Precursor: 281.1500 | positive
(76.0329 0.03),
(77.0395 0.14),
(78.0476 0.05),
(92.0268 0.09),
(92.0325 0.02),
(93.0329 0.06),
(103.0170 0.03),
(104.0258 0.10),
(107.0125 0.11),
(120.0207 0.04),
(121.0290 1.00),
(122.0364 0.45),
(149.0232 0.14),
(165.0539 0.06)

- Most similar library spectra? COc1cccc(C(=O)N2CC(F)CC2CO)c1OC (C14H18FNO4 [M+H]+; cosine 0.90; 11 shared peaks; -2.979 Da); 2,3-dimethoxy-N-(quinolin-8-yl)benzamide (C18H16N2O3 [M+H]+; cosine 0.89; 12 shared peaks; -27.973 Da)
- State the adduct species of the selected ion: [M+H]+
- Give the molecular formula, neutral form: C14H20N2O4
- Parent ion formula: C14H21N2O4+
- Peak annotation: 149.0232 C8H5O3+, 122.0364 C7H6O2+, 121.0290 C7H5O2+, 107.0125 C6H3O2+, 77.0395 C6H5+
- Annotation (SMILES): COc1cccc(C(=O)N2CCOC(CN)C2)c1OC
- Which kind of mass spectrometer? Bruker timsTOF Pro 2
- CE: 60 eV
- CCS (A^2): 161.7
